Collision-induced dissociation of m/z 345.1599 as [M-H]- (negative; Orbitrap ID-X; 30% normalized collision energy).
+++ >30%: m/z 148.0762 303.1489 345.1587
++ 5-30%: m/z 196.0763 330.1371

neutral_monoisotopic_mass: 346.1681. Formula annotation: C22H22N2O2. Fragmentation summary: 303.1489 C20H19N2O-, 196.0763 C13H10NO-, 148.0762 C9H10NO-. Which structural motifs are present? amide; benzene ring. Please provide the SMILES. CC(=O)Nc1ccc(C)c(C(=O)NC(C)c2cccc3ccccc23)c1. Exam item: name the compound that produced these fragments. PLpro inhibitor.
